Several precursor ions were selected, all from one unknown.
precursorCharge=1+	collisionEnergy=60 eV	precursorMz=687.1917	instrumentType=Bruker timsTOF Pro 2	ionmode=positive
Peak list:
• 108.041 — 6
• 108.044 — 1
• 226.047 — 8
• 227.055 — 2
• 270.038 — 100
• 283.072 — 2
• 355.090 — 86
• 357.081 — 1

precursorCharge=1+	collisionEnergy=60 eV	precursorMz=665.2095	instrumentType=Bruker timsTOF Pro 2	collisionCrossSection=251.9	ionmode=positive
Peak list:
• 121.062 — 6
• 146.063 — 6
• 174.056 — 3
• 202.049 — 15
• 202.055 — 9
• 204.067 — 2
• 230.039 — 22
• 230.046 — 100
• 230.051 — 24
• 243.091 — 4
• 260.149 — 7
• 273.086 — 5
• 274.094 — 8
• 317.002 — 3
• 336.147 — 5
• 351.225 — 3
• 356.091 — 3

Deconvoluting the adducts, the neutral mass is 332.1012 from 687.1917 as [2M+Na]+, 332.1011 from 665.2095 as [2M+H]+.
MolecularFormula: C16H16N2O6. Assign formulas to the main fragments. from the [2M+H]+ precursor, 273.086 C14H13N2O4+; 230.046 C12H8NO4+; 202.049 C11H8NO3+; 174.056 C10H8NO2+. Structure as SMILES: CN(CCC(=O)O)C(=O)c1ncoc1-c1ccc2c(c1)OCCO2. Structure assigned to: 3-{1-[5-(2,3-dihydro-1,4-benzodioxin-6-yl)-1,3-oxazol-4-yl]-N-methylformamido}propanoic acid.
